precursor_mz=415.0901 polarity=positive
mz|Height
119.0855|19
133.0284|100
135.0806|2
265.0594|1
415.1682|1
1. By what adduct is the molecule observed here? [M+H]+
2. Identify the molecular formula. C21H13F3N2O4
3. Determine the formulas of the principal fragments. 133.0284 C8H5O2+
4. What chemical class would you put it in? Organoheterocyclic compounds > Benzofurans > Benzofuranones
5. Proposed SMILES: O=C1OC(OC(=O)c2cccnc2Nc2cccc(C(F)(F)F)c2)c2ccccc21
6. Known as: Talniflumate
7. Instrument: Orbitrap ID-X
8. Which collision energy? 30% (normalized)
